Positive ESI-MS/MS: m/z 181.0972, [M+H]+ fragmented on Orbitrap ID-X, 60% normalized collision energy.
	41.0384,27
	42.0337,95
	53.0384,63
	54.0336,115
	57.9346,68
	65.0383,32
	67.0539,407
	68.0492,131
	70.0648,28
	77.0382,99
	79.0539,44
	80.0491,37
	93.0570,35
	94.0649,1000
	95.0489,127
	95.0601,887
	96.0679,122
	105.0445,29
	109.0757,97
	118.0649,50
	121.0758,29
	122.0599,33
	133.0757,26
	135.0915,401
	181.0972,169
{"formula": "C9H12N2O2", "fragments": "135.0915 C8H11N2+; 96.0679 C5H8N2+; 95.0601 C5H7N2+; 94.0649 C6H8N+; 67.0539 C5H7+", "neutral_losses": "CH2O2 (formic acid (or H2O + CO)) to 135.0915", "smiles": "O=C(O)C1CCn2c(cnc2C)C1"}
